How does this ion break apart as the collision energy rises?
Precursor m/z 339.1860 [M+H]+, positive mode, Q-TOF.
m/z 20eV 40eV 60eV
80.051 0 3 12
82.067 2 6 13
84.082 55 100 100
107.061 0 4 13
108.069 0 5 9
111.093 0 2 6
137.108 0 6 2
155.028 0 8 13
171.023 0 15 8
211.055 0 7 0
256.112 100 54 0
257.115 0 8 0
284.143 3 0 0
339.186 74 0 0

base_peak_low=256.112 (C11H18N3O2S+); base_peak_high=84.082 (C5H10N+)
Formula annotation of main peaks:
256.112 C11H18N3O2S+; 155.028 C6H7N2OS+; 107.061 C6H7N2+; 84.082 C5H10N+; 82.067 C5H8N+; 80.051 C5H6N+
Based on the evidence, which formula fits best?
C16H26N4O2S
Name:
N,3-dicyclopropyl-1-ethyl-N-(piperidin-4-yl)-1H-pyrazole-5-sulfonamide
Proposed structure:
CCn1nc(C2CC2)cc1S(=O)(=O)N(C1CCNCC1)C1CC1
